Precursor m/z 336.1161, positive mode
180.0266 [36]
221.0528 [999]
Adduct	[M+H]+
Candidate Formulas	C8H17ClF3N7O2 (+1.2 ppm), C16H15F2N3O3 (+2.0 ppm), C17H22NO2PS (-6.2 ppm); 68 CHNOPSFCl formulas within 10 ppm
Formula	C16H15F2N3O3
Fragments	221.0528 C11H7F2N2O+
Rdbe	10
Smiles	Cn1cc(C(=O)N2CCC(C(=O)O)C2)c(-c2ccc(F)cc2F)n1
Instrument	Bruker timsTOF Pro 2
Collision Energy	40 eV
Ccs	173.2
